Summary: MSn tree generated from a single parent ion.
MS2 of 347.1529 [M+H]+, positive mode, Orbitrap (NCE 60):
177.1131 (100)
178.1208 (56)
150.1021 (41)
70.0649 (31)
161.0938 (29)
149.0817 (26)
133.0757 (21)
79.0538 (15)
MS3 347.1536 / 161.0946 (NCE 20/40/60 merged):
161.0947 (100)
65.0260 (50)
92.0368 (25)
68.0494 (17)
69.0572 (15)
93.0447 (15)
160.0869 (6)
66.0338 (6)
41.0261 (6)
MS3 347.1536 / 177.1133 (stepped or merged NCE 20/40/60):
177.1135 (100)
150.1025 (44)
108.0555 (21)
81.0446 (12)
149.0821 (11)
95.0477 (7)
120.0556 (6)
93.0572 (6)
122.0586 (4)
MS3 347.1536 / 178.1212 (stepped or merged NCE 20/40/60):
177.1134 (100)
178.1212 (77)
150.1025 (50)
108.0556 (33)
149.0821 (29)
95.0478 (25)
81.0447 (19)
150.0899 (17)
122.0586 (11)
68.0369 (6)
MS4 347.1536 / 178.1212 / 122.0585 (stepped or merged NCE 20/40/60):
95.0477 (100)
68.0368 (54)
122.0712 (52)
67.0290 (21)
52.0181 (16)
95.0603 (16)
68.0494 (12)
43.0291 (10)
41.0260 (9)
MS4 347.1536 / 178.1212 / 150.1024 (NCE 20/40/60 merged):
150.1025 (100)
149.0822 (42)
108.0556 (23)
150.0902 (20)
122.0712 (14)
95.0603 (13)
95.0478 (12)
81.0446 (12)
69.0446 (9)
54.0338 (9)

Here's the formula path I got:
C17H23N4O2S+, minus C8H12NO2S gives C9H11N3+
C17H23N4O2S+, minus C8H10O2S gives C9H13N4+
C17H23N4O2S+, minus C8H9O2S gives C9H14N4+, minus C4H8 gives C5H6N4+
C17H23N4O2S+, minus C8H9O2S gives C9H14N4+, minus CH2N gives C8H12N3+
Q: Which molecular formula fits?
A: C17H22N4O2S
Q: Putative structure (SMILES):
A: CCc1ccc(S(=O)(=O)NCc2nccc(N3CCCC3)n2)cc1
